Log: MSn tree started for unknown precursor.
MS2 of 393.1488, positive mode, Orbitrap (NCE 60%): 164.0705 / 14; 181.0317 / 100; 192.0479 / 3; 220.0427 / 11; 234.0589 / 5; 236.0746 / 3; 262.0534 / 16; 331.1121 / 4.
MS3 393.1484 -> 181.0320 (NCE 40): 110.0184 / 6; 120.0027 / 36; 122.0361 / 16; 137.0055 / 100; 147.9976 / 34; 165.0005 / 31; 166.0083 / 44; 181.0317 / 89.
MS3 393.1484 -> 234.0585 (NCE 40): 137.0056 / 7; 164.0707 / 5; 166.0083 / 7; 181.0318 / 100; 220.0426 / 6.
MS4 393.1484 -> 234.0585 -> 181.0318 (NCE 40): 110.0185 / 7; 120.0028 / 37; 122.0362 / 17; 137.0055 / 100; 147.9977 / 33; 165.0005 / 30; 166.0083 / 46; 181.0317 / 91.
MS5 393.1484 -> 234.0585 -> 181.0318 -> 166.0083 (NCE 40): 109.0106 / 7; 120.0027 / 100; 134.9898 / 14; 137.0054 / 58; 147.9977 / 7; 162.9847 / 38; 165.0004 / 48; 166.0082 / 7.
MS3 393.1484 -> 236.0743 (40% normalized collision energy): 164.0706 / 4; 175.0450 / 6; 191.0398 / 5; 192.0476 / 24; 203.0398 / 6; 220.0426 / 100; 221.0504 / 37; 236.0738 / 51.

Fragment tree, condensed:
C19H25N2O5S+ -(C7H13NO3)-> C12H12NO2S+ -(C3H3N)-> C9H9O2S+ -(CH3)-> C8H6O2S+
C19H25N2O5S+ -(C7H11NO3)-> C12H14NO2S+
{"adduct": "[M+H]+", "formula": "C19H24N2O5S", "class": "Organic acids and derivatives > Carboxylic acids and derivatives > Amino acids, peptides, and analogues", "smiles": "COc1ccc(-c2nc(C)c(C(=O)NC(CC(C)C)C(=O)O)s2)cc1OC", "name": "EiM08-12818"}
